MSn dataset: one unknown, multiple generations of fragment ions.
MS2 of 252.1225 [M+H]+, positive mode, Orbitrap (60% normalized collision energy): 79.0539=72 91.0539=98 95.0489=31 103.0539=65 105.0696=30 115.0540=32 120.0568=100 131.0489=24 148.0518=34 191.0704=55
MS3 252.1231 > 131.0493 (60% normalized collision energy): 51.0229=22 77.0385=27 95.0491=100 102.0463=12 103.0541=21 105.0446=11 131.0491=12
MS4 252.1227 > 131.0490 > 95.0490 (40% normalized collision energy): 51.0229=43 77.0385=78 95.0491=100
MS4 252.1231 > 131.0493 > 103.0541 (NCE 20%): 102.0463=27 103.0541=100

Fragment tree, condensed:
C13H18NO4+ -(C4H11NO3)-> C9H7O+ -(C3)-> C6H7O+
C13H18NO4+ -(C4H11NO3)-> C9H7O+ -(CO)-> C8H7+
Formula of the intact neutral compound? C13H17NO4. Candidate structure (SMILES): C=CCc1cc(OC)c(O)c(C(=O)NCCO)c1. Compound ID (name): Alibendol.
